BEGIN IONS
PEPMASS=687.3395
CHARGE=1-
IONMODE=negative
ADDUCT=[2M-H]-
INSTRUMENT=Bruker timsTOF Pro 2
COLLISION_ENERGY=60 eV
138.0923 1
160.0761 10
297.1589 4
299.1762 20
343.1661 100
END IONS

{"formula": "C19H24N2O4", "smiles": "O=C(O)CCC1CCCN(C(=O)c2ccc(N3CCCC3=O)cc2)C1"}
